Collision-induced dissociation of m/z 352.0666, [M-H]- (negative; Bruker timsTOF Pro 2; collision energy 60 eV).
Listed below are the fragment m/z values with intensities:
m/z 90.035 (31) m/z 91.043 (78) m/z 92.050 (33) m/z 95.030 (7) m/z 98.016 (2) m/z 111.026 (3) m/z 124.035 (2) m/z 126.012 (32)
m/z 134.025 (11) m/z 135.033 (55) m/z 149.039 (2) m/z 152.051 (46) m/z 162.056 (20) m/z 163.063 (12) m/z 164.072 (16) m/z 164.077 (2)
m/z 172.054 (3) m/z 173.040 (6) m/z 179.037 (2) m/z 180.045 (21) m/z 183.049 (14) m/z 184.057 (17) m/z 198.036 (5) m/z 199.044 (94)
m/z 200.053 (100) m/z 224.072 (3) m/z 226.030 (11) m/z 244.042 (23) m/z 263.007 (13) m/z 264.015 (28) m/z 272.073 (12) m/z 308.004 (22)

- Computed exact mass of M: 353.0733
- Formula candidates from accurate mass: C16H16FNO5S (+1.6 ppm), C8H16Cl2F3N7O (-1.9 ppm), C14H13ClF5N3 (+5.8 ppm), C15H19Cl2F2NO2 (-6.3 ppm); 111 CHNOPSFCl formulas within 10 ppm
- Assigned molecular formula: C16H16FNO5S
- Fragment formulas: 135.033 C7H5NO2-; 92.050 C6H6N-; 91.043 C6H5N-
- Please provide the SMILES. CCOC(=O)c1ccc(NS(=O)(=O)c2cc(F)ccc2OC)cc1
